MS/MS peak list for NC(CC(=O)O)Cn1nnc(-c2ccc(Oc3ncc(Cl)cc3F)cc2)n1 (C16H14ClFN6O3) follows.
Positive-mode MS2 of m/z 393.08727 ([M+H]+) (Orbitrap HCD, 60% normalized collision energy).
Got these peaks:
-----
    249.02295,100
    160.08722,23
    159.07935,47
    158.07150,73
    88.03935,40 [C3H6NO2+]
    84.04445,71 [C4H6NO+]
    57.04482,99
    56.04956,53 [C3H6N+]
-----
